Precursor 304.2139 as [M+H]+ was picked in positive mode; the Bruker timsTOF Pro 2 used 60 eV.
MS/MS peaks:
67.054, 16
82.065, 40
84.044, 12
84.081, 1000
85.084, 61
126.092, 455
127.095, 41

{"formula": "C16H25N5O", "fragments": "126.092 C7H12NO+, 84.081 C5H10N+, 82.065 C5H8N+", "smiles": "CC(=O)N(CC1CCCN1Cc1nc(C2CC2)n[nH]1)C1CC1"}
